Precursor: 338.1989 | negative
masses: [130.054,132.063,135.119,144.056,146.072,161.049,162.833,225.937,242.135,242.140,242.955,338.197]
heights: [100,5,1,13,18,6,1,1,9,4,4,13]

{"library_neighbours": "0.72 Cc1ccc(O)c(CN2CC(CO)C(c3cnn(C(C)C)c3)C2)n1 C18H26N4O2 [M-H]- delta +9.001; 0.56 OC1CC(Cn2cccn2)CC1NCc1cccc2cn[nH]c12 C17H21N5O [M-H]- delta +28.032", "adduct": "[M-H]-", "formula": "C19H25N5O", "precursor_ion": "C19H24N5O-", "smiles": "CCn1ccnc1C(NCc1ccc2cn[nH]c2c1)C1CCOCC1", "name": "[(1-ethyl-1H-imidazol-2-yl)(oxan-4-yl)methyl][(1H-indazol-6-yl)methyl]amine", "instrument": "Bruker timsTOF Pro 2", "collision_energy": "40 eV", "ccs": "191.2"}
